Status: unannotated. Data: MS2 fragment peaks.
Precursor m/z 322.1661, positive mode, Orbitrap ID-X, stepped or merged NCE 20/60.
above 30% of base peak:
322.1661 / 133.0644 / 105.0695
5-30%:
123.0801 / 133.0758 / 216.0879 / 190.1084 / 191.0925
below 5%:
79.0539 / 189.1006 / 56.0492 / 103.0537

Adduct [M+H]+ -> M = 322.1661 - 1.0073 = 321.1588 Da
5 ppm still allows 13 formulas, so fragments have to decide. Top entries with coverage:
C18H19N5O -0.4 ppm, 100%
C18H27NS2 +1.0 ppm, 41%
C10H21ClFN9 -1.3 ppm, 42%
C17H23NO5 +3.7 ppm, 78%
C15H20FN5O2 -4.0 ppm, 100%
Parsimony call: C18H19N5O (-0.4 ppm, RDBE 12) beats C15H20FN5O2, which covers the fragments equally but needs more heteroatom kinds.
Identify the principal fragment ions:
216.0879 C10H10N5O+, loss of C8H10
190.1084 C9H12N5+, loss of C9H8O
189.1006 C9H11N5+, loss of C9H9O
133.0644 C9H9O+, loss of C9H11N5
105.0695 C8H9+, loss of C10H11N5O
Identified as Cc1ccc(C)c(C(=O)Nc2cnc(-n3nc(C)cc3C)nc2)c1 (molecular formula C18H19N5O).
